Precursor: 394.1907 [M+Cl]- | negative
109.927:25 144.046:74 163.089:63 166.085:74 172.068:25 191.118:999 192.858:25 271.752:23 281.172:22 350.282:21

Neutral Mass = 359.2209
Formula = C20H29N3O3
Rdbe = 8
Smiles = CCN(CC)C(=O)c1cccc(NC(=O)CNC(=O)C2CCCCC2)c1
Instrument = Bruker timsTOF Pro 2
Collision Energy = 60 eV
Ccs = 278.1
